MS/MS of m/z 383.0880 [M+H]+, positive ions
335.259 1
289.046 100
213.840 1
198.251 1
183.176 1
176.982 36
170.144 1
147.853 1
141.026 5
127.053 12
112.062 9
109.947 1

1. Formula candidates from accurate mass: C17H16F2N2O4S (+2.2 ppm), C28H11FO (+3.5 ppm), C10H11ClF4N10 (+3.8 ppm), C12H23Cl2F2N2O3P (+4.1 ppm), C10H22O13S (+6.8 ppm); 190 CHNOPSFCl formulas within 10 ppm
2. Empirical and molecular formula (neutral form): C17H16F2N2O4S
3. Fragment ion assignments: 289.046 C11H11F2N2O3S+, 176.982 C6H3F2O2S+, 112.062 C5H8N2O+
4. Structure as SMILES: O=C(Oc1ccccc1)N1CCN(S(=O)(=O)c2c(F)cccc2F)CC1
5. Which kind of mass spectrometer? Bruker timsTOF Pro 2
6. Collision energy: stepped 20/40/60 eV
7. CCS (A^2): 179.8
